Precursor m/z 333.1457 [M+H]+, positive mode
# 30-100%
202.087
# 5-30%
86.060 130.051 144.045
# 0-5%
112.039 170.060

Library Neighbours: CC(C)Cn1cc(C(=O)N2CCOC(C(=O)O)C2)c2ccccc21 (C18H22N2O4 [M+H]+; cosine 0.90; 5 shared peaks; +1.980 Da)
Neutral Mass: 332.1372
Formula: C17H20N2O5
Smiles: COCCn1cc(C(=O)N2CCOC(C(=O)O)C2)c2ccccc21
Instrument: Bruker timsTOF Pro 2
Collision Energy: 40 eV
Ccs: 175.0
